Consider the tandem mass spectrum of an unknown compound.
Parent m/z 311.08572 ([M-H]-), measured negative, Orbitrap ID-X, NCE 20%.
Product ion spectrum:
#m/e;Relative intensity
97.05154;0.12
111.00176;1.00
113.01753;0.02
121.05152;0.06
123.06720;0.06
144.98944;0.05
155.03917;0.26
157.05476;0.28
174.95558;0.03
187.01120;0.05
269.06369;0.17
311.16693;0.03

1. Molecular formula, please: C10H16N8S2
2. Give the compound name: Tiotidine
3. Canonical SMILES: CN=C(NC#N)NCCSCc1csc(N=C(N)N)n1
